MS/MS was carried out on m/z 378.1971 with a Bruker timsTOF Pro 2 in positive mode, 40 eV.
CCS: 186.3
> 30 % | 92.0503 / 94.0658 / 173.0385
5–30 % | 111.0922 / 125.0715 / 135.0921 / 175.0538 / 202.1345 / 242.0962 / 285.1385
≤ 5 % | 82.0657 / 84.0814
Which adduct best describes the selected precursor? [M+H]+
Uncharged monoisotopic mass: 377.1885
Ion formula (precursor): C18H28N5O2S+
Which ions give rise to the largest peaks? 175.0538 C6H11N2O2S+, 94.0658 C6H8N+, 92.0503 C6H6N+
What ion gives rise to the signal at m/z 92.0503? C6H6N+
Which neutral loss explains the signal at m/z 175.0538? C12H17N3
Chemical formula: C18H27N5O2S
How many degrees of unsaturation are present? 8
Which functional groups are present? tertiary amine, sulfonamide, pyridine, pyrrolidine, pyrazole
Q: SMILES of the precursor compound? Cc1nn(C)c(C)c1S(=O)(=O)N1CCC(CN(C)Cc2cccnc2)C1
Record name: methyl[(pyridin-3-yl)methyl]({1-[(1,3,5-trimethyl-1H-pyrazol-4-yl)sulfonyl]pyrrolidin-3-yl}methyl)amine
